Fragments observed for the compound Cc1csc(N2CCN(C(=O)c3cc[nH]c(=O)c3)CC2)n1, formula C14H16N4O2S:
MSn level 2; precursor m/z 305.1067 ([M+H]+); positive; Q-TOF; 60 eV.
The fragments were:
# Mass  Abund  ion
66.0340  57  C4H4N+
67.0178  27  C4H3O+
94.0290  100  C5H4NO+
100.0220  21  C4H6NS+
115.0327  22  C4H7N2S+
122.0238  41  C6H4NO2+
129.0451  27  C8H5N2+
141.0488  29  C6H9N2S+
